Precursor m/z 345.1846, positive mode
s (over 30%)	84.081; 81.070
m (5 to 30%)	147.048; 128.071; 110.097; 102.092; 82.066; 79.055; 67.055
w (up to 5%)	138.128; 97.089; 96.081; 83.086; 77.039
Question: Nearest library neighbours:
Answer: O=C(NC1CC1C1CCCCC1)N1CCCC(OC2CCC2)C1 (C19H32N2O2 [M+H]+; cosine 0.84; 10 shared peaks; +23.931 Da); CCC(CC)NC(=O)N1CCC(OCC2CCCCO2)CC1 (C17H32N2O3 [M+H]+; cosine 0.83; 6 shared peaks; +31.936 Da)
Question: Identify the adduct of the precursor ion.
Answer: [M+H]+
Question: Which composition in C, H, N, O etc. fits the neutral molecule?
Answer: C16H28N2O4S
Question: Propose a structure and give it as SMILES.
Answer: O=C(NCC1CCCS(=O)(=O)C1)N1CCC(OCC2CC2)CC1
Question: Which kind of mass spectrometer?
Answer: Bruker timsTOF Pro 2
Question: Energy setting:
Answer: 60 eV
Question: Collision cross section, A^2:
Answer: 187.4
